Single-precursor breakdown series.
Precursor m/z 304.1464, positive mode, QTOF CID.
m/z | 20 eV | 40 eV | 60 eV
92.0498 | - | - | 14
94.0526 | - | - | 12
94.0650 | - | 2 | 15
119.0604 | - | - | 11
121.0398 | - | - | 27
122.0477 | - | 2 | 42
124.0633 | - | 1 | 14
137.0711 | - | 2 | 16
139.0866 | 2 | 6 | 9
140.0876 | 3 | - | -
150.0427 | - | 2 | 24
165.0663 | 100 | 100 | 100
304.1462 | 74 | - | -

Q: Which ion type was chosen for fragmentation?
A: [M+H]+
Q: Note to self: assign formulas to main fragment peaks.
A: 165.0663 C8H9N2O2+; 150.0427 C7H6N2O2+; 137.0711 C7H9N2O+; 124.0633 C6H8N2O+; 122.0477 C6H6N2O+; 121.0398 C6H5N2O+; 119.0604 C7H7N2+; 94.0650 C6H8N+
Q: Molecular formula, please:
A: C16H18FN3O2
Q: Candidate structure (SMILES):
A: Cc1cc(=O)n(C)cc1NC(=O)NCCc1ccccc1F
